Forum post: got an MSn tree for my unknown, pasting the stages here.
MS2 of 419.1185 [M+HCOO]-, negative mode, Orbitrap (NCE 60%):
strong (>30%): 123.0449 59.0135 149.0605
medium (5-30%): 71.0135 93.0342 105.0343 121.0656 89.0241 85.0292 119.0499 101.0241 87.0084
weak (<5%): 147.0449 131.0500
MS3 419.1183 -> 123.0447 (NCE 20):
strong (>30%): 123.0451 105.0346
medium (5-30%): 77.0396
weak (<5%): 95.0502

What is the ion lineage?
C17H23O12- -(C10H16O10)-> C7H7O2-
1. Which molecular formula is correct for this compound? C16H22O10
2. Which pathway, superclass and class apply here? Terpenoids; Monoterpenoids
3. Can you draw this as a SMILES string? OCC1OC(OC2OC=C(C(=O)O)C3CC=C(CO)C23)C(O)C(O)C1O
4. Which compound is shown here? Geniposidic acid
5. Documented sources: Eucommia ulmoides, Gardenia jasminoides and 47 more
